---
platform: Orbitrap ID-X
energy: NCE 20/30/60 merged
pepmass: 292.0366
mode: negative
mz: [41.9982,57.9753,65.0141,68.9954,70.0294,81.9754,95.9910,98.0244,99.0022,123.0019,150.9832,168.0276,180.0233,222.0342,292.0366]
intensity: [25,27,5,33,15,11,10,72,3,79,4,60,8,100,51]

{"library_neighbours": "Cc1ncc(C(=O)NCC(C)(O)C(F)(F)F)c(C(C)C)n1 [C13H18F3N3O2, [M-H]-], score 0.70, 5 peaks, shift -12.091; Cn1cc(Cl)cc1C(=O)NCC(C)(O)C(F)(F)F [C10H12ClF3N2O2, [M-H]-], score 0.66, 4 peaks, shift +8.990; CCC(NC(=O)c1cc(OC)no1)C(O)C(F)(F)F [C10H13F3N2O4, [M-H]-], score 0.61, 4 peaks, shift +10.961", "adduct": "[M-H]-", "formula": "C10H10F3N3O2S", "fragments": "222.0342 C9H8N3O2S-; 180.0233 C7H6N3OS-; 168.0276 C5H5F3NO2-; 123.0019 C5H3N2S-; 98.0244 C4H4NO2-; 70.0294 C3H4NO-; 68.9954 CF3-; 41.9982 CNO-", "groups": "amide; alcohol; imidazole; thiazole; trifluoromethyl", "smiles": "FC(F)(F)C(C)(O)CNC(=O)c1csc2cncn12"}
